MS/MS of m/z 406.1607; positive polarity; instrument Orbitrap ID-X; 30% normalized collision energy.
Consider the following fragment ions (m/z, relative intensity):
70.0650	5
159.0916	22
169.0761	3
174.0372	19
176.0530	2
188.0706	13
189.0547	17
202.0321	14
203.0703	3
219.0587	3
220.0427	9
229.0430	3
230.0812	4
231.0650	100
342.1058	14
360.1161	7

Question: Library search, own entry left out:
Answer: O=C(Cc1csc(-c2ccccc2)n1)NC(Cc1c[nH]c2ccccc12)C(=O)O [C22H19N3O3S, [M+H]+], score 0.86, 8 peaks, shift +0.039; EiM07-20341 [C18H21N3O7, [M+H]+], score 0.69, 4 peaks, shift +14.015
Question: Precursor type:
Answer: [M+H]+
Question: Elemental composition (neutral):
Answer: C19H23N3O7
